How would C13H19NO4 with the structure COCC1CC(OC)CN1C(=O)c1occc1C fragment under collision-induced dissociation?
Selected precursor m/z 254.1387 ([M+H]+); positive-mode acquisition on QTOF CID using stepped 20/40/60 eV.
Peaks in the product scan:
[81.034, 3] [C5H5O+];
[97.065, 3] [C6H9O+];
[109.029, 100] [C6H5O2+];
[140.071, 3] [C7H10NO2+];
[144.102, 2] [C7H14NO2+];
[172.097, 4] [C8H14NO3+];
[190.087, 3] [C11H12NO2+];
[222.113, 71] [C12H16NO3+];
[254.139, 15] [C13H20NO4+]
CCS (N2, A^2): 153.2
